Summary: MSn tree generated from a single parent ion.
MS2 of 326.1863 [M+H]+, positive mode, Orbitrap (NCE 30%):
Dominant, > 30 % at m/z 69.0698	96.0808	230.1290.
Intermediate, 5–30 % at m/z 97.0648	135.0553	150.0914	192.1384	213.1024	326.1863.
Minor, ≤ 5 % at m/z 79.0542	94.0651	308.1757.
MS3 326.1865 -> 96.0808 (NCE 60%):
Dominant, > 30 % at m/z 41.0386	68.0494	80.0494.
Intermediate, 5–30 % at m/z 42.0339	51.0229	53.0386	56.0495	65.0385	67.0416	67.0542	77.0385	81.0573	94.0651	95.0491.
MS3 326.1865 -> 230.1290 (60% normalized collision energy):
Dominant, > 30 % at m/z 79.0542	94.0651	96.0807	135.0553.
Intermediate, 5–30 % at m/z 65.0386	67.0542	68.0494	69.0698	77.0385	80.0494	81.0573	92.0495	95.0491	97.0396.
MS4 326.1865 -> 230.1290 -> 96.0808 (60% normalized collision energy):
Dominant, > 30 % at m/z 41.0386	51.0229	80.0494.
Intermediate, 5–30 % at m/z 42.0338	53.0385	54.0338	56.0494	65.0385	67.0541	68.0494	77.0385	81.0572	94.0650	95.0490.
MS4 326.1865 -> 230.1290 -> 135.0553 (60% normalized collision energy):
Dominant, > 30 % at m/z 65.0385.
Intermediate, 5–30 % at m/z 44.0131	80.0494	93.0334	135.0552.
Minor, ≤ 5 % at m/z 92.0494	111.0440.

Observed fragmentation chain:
C19H24N3O2+ -(C13H14N2O2)-> C6H10N+
C19H24N3O2+ -(C6H8O)-> C13H16N3O+ -(C7H6N2O)-> C6H10N+
C19H24N3O2+ -(C6H8O)-> C13H16N3O+ -(C6H9N)-> C7H7N2O+
Formula: C19H23N3O2
Smiles: O=C(C1CCCC1)N1CC2CCC2(Nc2nc3ccccc3o2)C1
